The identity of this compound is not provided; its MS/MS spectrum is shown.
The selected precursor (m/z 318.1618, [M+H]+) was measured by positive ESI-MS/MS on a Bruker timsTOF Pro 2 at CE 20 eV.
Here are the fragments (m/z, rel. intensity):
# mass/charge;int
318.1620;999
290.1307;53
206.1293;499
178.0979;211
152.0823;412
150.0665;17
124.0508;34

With [M+H]+ as the ion type, we get M = 318.1618 - 1.0073 = 317.1545.
Considering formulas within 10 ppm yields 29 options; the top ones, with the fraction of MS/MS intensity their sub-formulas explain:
C17H20FN3O2 +1.8 ppm, 100%
C20H19N3O +5.4 ppm, 100%
C15H19F4N3 +9.5 ppm, 100%
The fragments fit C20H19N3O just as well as C17H20FN3O2, but the true formula is C17H20FN3O2 (+1.8 ppm, RDBE 9).
Fragment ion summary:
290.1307 C15H17FN3O2+, loss of ethylene (C2H4)
206.1293 C11H16N3O+, loss of C6H5FO
178.0979 C9H12N3O+, loss of C8H9FO
152.0823 C7H10N3O+, loss of C10H11FO
124.0508 C5H6N3O+, loss of C12H15FO
Proposed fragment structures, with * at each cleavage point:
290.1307 *Oc1nccnc1N1CCC(Oc2ccc(F)cc2)CC1
206.1293 *C1CCN(c2nccnc2OCC)CC1
Thus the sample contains 2-ethoxy-3-[4-(4-fluorophenoxy)piperidin-1-yl]pyrazine (C17H20FN3O2), drawn as CCOc1nccnc1N1CCC(Oc2ccc(F)cc2)CC1.
